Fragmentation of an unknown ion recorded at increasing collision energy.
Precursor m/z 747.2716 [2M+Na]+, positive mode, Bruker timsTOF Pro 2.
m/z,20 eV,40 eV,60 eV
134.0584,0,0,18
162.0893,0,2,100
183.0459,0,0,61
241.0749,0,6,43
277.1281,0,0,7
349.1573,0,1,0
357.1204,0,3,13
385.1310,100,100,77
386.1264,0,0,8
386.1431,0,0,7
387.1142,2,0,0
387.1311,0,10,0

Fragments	241.0749 C9H13N4O2S+; 183.0459 C7H12NaO2S+; 162.0893 C8H13NNaO+; 134.0584 C6H9NNaO+
Formula	C17H22N4O3S
Smiles	CS(=O)(=O)C1CCCCC1NC(=O)Cn1cc(-c2ccccc2)nn1
